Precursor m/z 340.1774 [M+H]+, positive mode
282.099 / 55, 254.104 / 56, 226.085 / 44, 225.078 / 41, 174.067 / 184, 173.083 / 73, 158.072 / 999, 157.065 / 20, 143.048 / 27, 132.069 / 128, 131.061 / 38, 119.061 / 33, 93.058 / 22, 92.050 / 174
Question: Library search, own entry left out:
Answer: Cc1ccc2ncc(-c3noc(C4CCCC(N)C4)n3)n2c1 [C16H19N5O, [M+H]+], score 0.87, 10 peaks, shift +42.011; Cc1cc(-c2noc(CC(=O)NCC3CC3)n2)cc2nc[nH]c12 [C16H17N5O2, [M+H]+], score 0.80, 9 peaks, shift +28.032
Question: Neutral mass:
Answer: 339.1695
Question: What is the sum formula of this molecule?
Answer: C18H21N5O2
Question: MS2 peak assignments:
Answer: 254.104 C13H12N5O+; 174.067 C9H8N3O+; 173.083 C9H9N4+; 132.069 C8H8N2+; 92.050 C6H6N+
Question: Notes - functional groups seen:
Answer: lactam, pyridine, imidazole
Question: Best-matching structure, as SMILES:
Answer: Cc1ccc2ncc(-c3noc(C4(CC(C)C)CCNC4=O)n3)n2c1
Question: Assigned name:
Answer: 3-(3-{6-methylimidazo[1,2-a]pyridin-3-yl}-1,2,4-oxadiazol-5-yl)-3-(2-methylpropyl)pyrrolidin-2-one
Question: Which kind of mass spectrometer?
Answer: Bruker timsTOF Pro 2
Question: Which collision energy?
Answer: 60 eV
Question: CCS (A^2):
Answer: 186.1
